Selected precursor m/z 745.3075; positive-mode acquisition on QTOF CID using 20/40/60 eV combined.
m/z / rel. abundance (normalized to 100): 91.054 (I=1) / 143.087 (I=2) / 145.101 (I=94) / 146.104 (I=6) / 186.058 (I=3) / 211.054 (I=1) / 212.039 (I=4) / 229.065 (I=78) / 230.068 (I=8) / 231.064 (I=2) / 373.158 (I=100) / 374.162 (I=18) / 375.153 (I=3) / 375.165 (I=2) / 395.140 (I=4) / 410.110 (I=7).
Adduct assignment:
[2M+H]+
Uncharged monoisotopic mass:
372.1508
Anyone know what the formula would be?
C20H24N2O3S
Interpreted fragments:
186.058 C8H12NO2S+; 145.101 C11H13+
Assigned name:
N-(3,3-dimethyl-2,3-dihydro-1H-inden-1-yl)-3-methanesulfonamido-4-methylbenzamide
What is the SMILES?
c1(NS(C)(=O)=O)cc(C(=O)NC2CC(C)(C)c3ccccc32)ccc1C
